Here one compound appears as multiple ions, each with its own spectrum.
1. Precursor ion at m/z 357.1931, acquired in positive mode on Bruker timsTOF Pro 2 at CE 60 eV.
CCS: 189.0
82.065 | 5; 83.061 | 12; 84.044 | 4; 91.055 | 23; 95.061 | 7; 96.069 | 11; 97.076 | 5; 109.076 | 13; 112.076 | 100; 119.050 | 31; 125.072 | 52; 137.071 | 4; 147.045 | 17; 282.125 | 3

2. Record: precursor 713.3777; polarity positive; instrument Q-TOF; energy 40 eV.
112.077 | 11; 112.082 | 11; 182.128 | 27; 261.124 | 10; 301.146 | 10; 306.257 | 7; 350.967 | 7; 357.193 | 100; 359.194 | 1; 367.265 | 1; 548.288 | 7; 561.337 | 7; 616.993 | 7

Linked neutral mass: 356.1858 from 357.1931 as [M+H]+; 356.1852 from 713.3777 as [2M+H]+
Formula	C19H24N4O3
Fragments	from the [2M+H]+ precursor, 357.193 C19H25N4O3+, 261.124 C14H17N2O3+, 182.128 C9H16N3O+, 112.077 C6H10NO+
Smiles	CN1CCOC(CNC(=O)c2ccc3c(c2)COC3)C1c1cncn1C
